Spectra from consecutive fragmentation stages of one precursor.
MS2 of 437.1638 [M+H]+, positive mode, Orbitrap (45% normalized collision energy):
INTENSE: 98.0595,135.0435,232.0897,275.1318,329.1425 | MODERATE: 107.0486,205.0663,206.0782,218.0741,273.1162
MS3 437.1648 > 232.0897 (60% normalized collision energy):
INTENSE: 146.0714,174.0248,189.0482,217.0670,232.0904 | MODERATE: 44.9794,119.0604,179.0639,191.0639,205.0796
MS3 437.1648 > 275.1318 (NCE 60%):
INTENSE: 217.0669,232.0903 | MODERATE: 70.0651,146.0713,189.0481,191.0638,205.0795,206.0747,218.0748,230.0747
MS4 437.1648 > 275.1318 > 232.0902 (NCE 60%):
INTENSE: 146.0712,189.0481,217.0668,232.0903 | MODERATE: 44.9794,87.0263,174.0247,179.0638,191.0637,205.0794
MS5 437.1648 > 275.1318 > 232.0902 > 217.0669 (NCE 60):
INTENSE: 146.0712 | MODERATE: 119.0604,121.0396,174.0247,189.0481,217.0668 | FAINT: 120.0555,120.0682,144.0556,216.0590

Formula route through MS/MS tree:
C23H25N4O3S+ -(C11H11NO3)-> C12H14N3S+
C23H25N4O3S+ -(C9H6O3)-> C14H19N4S+ -(C2H5N)-> C12H14N3S+ -(CH3)-> C11H11N3S+
1. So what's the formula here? C23H24N4O3S
2. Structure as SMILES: CCc1csc(-c2ccc(N3CCN(C(=O)C4COc5ccccc5O4)CC3)nc2)n1
3. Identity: 1-(2,3-DIHYDRO-1,4-BENZODIOXINE-2-CARBONYL)-4-[5-(4-ETHYL-1,3-THIAZOL-2-YL)PYRIDIN-2-YL]PIPERAZINE
